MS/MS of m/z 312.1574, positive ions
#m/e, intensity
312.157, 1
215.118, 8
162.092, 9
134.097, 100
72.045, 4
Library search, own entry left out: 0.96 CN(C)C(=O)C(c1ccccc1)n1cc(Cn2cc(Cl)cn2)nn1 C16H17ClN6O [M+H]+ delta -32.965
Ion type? [M+H]+
Proposed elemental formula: C15H17N7O
Formula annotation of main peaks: 162.092 C10H12NO+, 134.097 C9H12N+, 72.045 C3H6NO+
Substructures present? amide; benzene ring
Enter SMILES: CN(C)C(=O)C(c1ccccc1)n1cc(Cn2cncn2)nn1
Instrument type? Bruker timsTOF Pro 2
Collision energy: 20 eV
Collision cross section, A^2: 177.5
